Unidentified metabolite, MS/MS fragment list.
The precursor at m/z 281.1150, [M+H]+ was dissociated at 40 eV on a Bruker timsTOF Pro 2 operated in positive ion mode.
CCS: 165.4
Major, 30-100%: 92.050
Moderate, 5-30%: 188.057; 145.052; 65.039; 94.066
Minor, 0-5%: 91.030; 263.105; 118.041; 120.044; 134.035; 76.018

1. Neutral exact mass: 280.1073
2. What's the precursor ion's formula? C14H13N6O+
3. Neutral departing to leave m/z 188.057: C6H7N
4. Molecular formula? C14H12N6O
5. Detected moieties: amide; pyridine
6. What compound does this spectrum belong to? 6-methyl-N-[5-(1H-1,2,4-triazol-1-yl)pyridin-2-yl]pyridine-2-carboxamide
7. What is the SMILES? Cc1cccc(C(=O)Nc2ccc(-n3cncn3)cn2)n1
